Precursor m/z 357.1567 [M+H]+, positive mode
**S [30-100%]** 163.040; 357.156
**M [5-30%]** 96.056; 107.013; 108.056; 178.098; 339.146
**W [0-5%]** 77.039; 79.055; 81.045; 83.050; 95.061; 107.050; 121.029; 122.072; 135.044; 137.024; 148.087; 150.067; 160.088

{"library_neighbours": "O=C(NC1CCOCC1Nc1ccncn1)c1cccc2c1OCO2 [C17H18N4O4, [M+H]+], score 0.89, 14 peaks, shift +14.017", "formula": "C18H20N4O4", "smiles": "O=C(NC1CCOCC1Nc1ccncn1)c1cccc2c1OCCO2", "instrument": "Bruker timsTOF Pro 2", "collision_energy": "stepped 20/40/60 eV", "ccs": "188.8"}
